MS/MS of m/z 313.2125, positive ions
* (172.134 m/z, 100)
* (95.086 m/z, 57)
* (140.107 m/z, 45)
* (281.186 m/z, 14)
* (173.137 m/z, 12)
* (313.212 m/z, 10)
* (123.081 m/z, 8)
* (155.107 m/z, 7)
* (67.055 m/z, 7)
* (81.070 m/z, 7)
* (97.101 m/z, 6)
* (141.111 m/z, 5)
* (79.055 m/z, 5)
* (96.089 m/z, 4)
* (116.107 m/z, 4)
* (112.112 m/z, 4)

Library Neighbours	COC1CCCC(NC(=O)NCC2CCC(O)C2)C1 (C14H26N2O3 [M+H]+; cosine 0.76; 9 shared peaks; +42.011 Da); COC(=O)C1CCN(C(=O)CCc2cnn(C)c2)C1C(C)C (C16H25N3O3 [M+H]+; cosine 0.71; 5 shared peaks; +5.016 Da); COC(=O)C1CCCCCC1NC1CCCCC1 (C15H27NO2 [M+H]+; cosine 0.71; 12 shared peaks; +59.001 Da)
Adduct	[M+H]+
Formula	C16H28N2O4
Name	methyl 2-{[(4-hydroxycyclohexyl)carbamoyl]amino}cycloheptane-1-carboxylate
Smiles	COC(=O)C1CCCCCC1NC(=O)NC1CCC(O)CC1
Instrument	Bruker timsTOF Pro 2
Collision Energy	20/40/60 eV combined
Ccs	177.6
